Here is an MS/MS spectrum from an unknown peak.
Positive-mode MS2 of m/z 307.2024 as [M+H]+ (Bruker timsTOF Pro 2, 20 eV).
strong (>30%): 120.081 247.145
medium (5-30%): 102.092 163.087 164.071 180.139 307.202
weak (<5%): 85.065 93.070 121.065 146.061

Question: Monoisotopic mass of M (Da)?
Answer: 306.1943
Question: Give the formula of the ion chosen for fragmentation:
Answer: C17H27N2O3+
Question: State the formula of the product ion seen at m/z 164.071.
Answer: C9H10NO2+
Question: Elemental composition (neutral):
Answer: C17H26N2O3
Question: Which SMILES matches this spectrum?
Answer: CC(C)OCc1ccccc1CNC(=O)NC1(C)CCOC1
